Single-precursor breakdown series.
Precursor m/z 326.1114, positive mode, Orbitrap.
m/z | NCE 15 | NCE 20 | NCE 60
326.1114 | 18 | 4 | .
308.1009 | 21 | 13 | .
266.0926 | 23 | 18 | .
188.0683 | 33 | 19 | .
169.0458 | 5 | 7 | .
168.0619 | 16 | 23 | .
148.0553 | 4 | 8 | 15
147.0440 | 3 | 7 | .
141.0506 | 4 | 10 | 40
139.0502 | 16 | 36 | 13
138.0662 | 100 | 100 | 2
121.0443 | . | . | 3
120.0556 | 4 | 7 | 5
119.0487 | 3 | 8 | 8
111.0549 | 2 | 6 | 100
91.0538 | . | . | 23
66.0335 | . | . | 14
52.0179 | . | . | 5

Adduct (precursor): [M+H]+
Which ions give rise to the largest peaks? 308.1009 C15H13F3N3O+, 266.0926 C15H12N3O2+, 188.0683 C9H9F3N+, 168.0619 C9H8F2N+, 141.0506 C8H7F2+, 138.0662 C6H8N3O+, 91.0538 C7H7+
Give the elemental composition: C15H14F3N3O2
Which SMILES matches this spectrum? Cc1cnc(C(=O)NC(CO)c2ccccc2C(F)(F)F)cn1
